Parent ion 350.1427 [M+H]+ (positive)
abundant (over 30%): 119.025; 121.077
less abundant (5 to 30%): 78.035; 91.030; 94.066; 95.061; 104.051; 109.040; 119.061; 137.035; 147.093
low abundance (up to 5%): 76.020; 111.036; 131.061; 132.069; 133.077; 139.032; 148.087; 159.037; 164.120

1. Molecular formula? C16H17F2N5O2
2. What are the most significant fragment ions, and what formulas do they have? 137.035 C6H5N2O2+; 119.061 C7H7N2+; 95.061 C5H7N2+
3. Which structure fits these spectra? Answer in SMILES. O=C(Nc1ccc(OC(F)F)nc1)N1CCN(c2ccccn2)CC1
4. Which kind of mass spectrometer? Bruker timsTOF Pro 2
5. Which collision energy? 60 eV
6. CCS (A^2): 174.7
